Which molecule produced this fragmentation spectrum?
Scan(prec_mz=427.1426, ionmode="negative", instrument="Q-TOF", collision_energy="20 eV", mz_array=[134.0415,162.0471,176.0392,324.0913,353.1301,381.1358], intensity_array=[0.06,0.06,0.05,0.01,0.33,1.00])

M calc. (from [M+HCOO]-): 427.1426 - 44.9982 = 382.1444 Da
Mass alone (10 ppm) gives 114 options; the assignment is C20H19FN4O3, error +0.7 ppm, RDBE 13.
Taking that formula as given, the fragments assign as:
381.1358 C20H18FN4O3-, loss of formic acid from the adduct (CH2O2)
162.0471 C8H5FN3-, loss of C13H15NO5
The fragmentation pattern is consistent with CCOc1ccc2c(c1)C(NC(=O)c1cn(-c3ccc(F)cc3)nn1)CCO2, formula C20H19FN4O3.
